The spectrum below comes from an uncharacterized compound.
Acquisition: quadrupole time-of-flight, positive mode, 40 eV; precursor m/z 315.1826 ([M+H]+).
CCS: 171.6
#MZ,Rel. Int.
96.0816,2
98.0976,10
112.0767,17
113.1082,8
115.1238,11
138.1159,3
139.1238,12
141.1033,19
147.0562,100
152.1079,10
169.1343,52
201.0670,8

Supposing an [M+H]+ ion, M works out to 315.1826 - 1.0073 = 314.1753 Da.
Formula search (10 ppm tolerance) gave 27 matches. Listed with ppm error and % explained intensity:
C8H24FN8O2P +3.0 ppm, 60%
C17H22N4O2 +3.3 ppm, 100%
C12H23ClN8 +6.1 ppm, 61%
C10H19FN10O +8.2 ppm, 97%
Anyone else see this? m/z 201.0670 fits C11H9N2O2+ from C17H22N4O2 but nothing from C10H19FN10O.
The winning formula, C17H22N4O2, shows a +3.3 ppm deviation and RDBE 9.
Taking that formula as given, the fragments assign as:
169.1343 C9H17N2O+, loss of C8H6N2O
147.0562 C8H7N2O+, loss of C9H16N2O
141.1033 C7H13N2O+, loss of C10H10N2O
139.1238 C8H15N2+, loss of C9H8N2O2
112.0767 C6H10NO+, loss of C11H13N3O
Substructures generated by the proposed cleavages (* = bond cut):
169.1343 *CCC(=O)N1CC(C)NC(C)C1
147.0562 *n1cnc2ccccc2c1=O
141.1033 *C(=O)N1CC(C)NC(C)C1
Record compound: 3-[3-(3,5-dimethylpiperazin-1-yl)-3-oxopropyl]-3,4-dihydroquinazolin-4-one [C17H22N4O2] CC1CN(C(=O)CCn2cnc3ccccc3c2=O)CC(C)N1
